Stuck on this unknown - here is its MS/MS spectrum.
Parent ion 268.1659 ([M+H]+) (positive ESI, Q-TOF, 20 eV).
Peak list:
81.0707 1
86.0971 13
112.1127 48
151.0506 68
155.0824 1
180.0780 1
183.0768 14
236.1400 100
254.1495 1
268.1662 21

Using [M+H]+, the arithmetic 268.1659 - 1.0073 gives 267.1586 Da for M.
Entry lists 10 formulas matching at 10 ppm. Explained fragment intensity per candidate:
C13H21N3O3 +1.2 ppm, 93%
C11H23F2N3S +2.1 ppm, 26%
C7H22N7O2P +5.1 ppm, 21%
Fragment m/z 236.1400 (C12H18N3O2+) is derivable from C13H21N3O3 only; C11H23F2N3S lacks the atoms for it.
Consensus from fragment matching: C13H21N3O3 (+1.2 ppm error, RDBE 5).
Annotated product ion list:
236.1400 C12H18N3O2+, loss of methanol (CH4O)
183.0768 C8H11N2O3+, loss of C5H11N
151.0506 C7H7N2O2+, loss of C6H15NO
112.1127 C7H14N+, loss of C6H8N2O3
86.0971 C5H12N+, loss of C8H10N2O3
Formula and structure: C13H21N3O3; C(c1oncc1C(=O)OC)N1CCN(C)CC1(C)C
